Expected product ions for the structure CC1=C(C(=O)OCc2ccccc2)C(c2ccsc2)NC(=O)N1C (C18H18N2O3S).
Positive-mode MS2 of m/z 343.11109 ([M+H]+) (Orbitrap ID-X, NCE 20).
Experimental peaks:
peak(56.04960, 0.072) peak(75.05522, 0.034) peak(91.05443, 1.000) peak(98.06020, 0.048) peak(138.00139, 0.738) peak(165.06166, 0.047) peak(166.06958, 0.065) peak(169.06175, 0.091) peak(188.10791, 0.105) peak(192.04884, 0.200) peak(210.05968, 0.034) peak(251.05360, 0.036) peak(286.09168, 0.037) peak(300.10739, 0.815) peak(343.11301, 0.553)
